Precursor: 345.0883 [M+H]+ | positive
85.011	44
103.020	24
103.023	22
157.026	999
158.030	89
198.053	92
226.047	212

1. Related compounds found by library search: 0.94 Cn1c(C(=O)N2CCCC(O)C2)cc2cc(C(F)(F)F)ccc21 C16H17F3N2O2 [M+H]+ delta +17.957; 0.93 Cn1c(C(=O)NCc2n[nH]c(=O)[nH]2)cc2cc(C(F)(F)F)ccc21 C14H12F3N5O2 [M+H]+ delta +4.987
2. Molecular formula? C15H15F3N2O2S
3. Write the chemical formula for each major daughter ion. 226.047 C11H7F3NO+; 198.053 C10H7F3N+
4. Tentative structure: Cn1c(C(=O)NC2CCS(=O)C2)cc2cc(C(F)(F)F)ccc21
5. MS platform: Bruker timsTOF Pro 2
6. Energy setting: 60 eV
7. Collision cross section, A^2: 179.8
